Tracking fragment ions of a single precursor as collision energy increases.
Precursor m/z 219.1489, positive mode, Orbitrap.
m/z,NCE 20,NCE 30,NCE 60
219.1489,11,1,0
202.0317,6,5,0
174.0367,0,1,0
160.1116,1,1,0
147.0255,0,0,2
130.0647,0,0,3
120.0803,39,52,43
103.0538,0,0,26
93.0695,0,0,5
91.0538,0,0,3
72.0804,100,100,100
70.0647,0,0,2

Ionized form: [M+H]+
Give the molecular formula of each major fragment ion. 120.0803 C8H10N+; 103.0538 C8H7+; 72.0804 C4H10N+
Formula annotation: C13H18N2O
Inferred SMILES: CN1C(=O)C(Cc2ccccc2)NC1(C)C
